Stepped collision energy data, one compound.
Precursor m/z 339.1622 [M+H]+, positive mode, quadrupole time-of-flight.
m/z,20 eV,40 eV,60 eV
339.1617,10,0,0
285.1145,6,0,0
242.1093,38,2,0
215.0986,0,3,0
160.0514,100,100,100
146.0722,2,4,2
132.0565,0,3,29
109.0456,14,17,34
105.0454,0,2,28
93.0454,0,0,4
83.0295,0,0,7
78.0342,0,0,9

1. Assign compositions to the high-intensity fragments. 160.0514 C8H6N3O+, 109.0456 C7H6F+
2. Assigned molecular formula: C19H19FN4O
3. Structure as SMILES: Cc1ccn2ncc(C(=O)N(Cc3ccc(F)cc3)CC3CC3)c2n1
